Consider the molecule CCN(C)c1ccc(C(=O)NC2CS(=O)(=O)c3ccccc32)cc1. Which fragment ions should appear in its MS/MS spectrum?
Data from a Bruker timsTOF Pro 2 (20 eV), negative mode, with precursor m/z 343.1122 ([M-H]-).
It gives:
dominant, > 30 %: [343.113 279.151]
intermediate, 5–30 %: [177.103 325.102 176.108 165.001]
